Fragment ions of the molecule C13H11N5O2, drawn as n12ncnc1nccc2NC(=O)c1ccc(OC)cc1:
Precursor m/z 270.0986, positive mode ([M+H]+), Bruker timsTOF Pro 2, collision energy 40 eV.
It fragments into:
135.045[100] = C8H7O2+;107.050[21] = C7H7O+;92.026[10];79.054[3] = C6H7+;77.039[26] = C6H5+.
CCS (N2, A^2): 161.8
